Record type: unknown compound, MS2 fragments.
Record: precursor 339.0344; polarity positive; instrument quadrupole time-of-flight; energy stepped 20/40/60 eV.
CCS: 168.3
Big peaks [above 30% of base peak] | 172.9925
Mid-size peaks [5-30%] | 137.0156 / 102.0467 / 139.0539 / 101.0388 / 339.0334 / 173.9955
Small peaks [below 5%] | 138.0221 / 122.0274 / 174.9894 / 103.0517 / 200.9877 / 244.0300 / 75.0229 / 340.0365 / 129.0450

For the [M+H]+ case the neutral comes to 339.0344 - 1.0073 = 338.0271 Da.
10 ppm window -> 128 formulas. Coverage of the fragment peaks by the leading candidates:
C7H11Cl2F3N6O2 -0.4 ppm, 91%
C13H11ClF4N2S +1.1 ppm, 89%
C9H12F5N2O2PS -1.8 ppm, 89%
C10H10Cl2F2N6O +3.0 ppm, 92%
C12H16Cl2N2O3S +3.7 ppm, 97%
Fragment-based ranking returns C12H16Cl2N2O3S; error = +3.7 ppm, RDBE = 5.
How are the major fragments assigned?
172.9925 C8H7Cl2+, loss of C4H10N2O3S
137.0156 C8H6Cl+, loss of C4H11ClN2O3S
122.0274 C3H8NO2S+, loss of C9H9Cl2NO
102.0467 C8H6+, loss of C4H11Cl2N2O3S
101.0388 C8H5+, loss of C4H12Cl2N2O3S
Bond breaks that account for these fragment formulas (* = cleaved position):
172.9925 *C(C)c1c(Cl)cccc1Cl
122.0274 *CCNS(C)(=O)=O
Final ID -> CC(C(=O)NCCNS(C)(=O)=O)c1c(Cl)cccc1Cl | C12H16Cl2N2O3S
